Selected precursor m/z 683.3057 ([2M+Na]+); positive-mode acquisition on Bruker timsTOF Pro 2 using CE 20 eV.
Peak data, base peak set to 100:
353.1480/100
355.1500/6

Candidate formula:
C18H22N2O4
